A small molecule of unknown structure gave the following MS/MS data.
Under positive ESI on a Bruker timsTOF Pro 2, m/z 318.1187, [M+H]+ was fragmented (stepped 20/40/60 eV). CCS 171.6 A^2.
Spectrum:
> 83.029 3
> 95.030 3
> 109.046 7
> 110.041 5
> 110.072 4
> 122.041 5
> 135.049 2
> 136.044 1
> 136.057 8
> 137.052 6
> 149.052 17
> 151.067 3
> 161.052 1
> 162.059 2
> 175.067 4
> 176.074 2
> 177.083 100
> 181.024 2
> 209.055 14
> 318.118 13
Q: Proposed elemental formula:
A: C15H16FN5S
Q: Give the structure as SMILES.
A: CCn1c(CSc2nncn2C2CC2)nc2cc(F)ccc21
